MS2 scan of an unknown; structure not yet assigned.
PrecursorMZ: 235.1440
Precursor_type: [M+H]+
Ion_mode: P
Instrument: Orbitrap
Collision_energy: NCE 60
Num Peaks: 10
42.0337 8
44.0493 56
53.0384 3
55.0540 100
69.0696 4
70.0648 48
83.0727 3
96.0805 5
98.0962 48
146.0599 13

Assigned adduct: [M+H]+. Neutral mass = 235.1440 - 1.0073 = 234.1367 Da.
Of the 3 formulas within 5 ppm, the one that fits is C13H18N2O2 (-0.4 ppm, RDBE 6).
Which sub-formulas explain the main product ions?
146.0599 C9H8NO+, loss of C4H11NO
98.0962 C6H12N+, loss of C7H7NO2
96.0805 C6H10N+, loss of C7H9NO2
70.0648 C4H8N+, loss of C9H11NO2
55.0540 C4H7+, loss of C9H12N2O2
44.0493 C2H6N+, loss of C11H13NO2
42.0337 C2H4N+, loss of C11H15NO2
Compound: CN1CCC(Nc2ccccc2C(=O)O)CC1; Formula: C13H18N2O2
